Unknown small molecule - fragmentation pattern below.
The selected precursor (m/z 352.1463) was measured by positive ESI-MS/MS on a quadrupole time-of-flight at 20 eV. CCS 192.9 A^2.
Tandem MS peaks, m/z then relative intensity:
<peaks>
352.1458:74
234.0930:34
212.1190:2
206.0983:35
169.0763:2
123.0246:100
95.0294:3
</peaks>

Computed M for [M+H]+: 352.1463 - 1.0073 = 351.1390
Taking C20H18FN3O2 from the 68 candidates at 10 ppm (+2.0 ppm error, RDBE 13).
Fragment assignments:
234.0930 C13H13FNO2+, loss of C7H6N2
206.0983 C12H13FNO+, loss of C8H6N2O
123.0246 C7H4FO+, loss of C13H15N3O
Our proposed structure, N#Cc1ccc(NC(=O)C2CCN(C(=O)c3ccc(F)cc3)CC2)cc1, matches the formula C20H18FN3O2.
